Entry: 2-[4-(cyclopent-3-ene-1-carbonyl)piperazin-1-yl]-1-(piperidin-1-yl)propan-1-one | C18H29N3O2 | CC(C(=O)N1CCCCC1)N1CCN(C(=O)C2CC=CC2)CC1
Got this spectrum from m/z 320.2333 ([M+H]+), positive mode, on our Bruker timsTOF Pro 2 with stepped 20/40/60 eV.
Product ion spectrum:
# +++ (over 30%)
207.150	113.108	320.234
# ++ (5 to 30%)
67.055	164.107
# + (up to 5%)
70.066	138.092	226.192
